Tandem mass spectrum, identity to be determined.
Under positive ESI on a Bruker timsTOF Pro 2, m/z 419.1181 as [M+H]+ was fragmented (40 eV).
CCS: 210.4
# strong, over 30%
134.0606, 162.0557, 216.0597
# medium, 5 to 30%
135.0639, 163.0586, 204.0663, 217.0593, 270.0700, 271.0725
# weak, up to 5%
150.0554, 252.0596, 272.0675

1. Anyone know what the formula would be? C22H18N4O3S
2. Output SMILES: C(CN1C(=O)COc2ccccc21)C(=O)Nc1ccc(-c2cn3ccsc3n2)cc1
